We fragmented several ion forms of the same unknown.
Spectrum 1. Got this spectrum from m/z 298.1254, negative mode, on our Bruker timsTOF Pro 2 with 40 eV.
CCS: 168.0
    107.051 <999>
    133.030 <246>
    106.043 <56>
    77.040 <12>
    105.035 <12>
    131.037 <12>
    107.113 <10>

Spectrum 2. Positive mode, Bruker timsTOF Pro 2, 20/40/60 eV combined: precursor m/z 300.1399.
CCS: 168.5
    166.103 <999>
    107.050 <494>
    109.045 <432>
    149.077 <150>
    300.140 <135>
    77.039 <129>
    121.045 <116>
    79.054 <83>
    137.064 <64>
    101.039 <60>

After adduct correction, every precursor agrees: 299.1327 from 298.1254 as [M-H]-, 299.1326 from 300.1399 as [M+H]+.
Q: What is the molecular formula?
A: C18H18FNO2
Q: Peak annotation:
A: from the [M+H]+ precursor, 166.103 C10H13FN+; 149.077 C10H10F+; 109.045 C7H6F+; 107.050 C7H7O+; 77.039 C6H5+
Q: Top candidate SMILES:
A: c1(F)ccc(C2(CNC(=O)Cc3ccccc3O)CC2)cc1
Q: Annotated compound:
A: N-{[1-(4-fluorophenyl)cyclopropyl]methyl}-2-(2-hydroxyphenyl)acetamide
